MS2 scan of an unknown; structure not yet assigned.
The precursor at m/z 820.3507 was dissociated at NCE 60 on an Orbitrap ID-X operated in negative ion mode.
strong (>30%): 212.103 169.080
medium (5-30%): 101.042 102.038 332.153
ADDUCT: [M+HCOO]-
FORMULA: C40H53N7O5S2
NAME: Cobicistat
SMILES: CC(C)c1nc(CN(C)C(=O)NC(CCN2CCOCC2)C(=O)NC(CCC(Cc2ccccc2)NC(=O)OCc2cncs2)Cc2ccccc2)cs1
